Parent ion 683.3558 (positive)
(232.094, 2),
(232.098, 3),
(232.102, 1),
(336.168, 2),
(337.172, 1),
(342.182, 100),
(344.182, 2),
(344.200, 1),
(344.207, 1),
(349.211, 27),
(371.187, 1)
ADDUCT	[2M+H]+
FORMULA	C19H23N3O3
PRECURSOR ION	C38H47N6O6+
FRAGMENTS	342.182 C19H24N3O3+; 232.098 C13H14NO3+
GROUPS	amide; benzene ring; pyrrolidine; pyrazole
SMILES	Cc1nn(C)c(C)c1C1CCCN1C(=O)c1cccc2c1OCCO2
INSTRUMENT	Bruker timsTOF Pro 2
COLLISION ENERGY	20 eV
CCS	250.7
